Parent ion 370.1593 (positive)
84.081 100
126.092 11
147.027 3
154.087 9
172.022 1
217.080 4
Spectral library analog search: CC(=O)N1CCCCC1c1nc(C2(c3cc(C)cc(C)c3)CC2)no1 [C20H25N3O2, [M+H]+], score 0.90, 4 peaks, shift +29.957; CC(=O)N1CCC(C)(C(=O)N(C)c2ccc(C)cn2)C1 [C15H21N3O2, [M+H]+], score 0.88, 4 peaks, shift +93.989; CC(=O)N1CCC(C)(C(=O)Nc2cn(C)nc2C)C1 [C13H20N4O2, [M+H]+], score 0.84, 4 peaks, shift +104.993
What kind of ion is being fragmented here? [M+H]+
Exact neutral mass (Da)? 369.1511
Molecular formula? C20H23N3O2S
What's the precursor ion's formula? C20H24N3O2S+
For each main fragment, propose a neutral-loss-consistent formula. 154.087 C8H12NO2+, 126.092 C7H12NO+, 84.081 C5H10N+
Resolved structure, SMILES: C1CCN(C(C)=O)C(C(=O)Nc2nc(-c3ccc4c(c3)CCC4)cs2)C1
Exam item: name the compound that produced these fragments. 1-acetyl-N-[4-(2,3-dihydro-1H-inden-5-yl)-1,3-thiazol-2-yl]piperidine-2-carboxamide
Which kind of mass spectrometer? Bruker timsTOF Pro 2
CE: 60 eV
CCS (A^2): 195.3
